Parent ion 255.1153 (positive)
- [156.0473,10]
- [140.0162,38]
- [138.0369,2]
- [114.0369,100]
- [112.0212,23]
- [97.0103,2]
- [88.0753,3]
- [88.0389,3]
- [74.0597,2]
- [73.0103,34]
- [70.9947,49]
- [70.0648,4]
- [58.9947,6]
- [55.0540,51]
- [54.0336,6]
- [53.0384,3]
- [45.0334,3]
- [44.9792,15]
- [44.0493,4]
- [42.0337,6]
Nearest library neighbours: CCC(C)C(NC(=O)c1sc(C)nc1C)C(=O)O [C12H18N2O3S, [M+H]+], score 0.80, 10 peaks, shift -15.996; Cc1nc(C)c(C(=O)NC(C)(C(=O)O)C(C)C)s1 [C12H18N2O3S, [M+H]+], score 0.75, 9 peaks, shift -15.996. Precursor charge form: [M+H]+. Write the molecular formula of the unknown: C12H18N2O2S. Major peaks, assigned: 140.0162 C6H6NOS+; 114.0369 C5H8NS+; 112.0212 C5H6NS+; 70.0648 C4H8N+; 55.0540 C4H7+; 54.0336 C3H4N+; 44.0493 C2H6N+; 42.0337 C2H4N+. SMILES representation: Cc1nc(C)c(C(=O)N(CCO)C2CCC2)s1. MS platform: Orbitrap ID-X. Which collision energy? 60% (normalized).
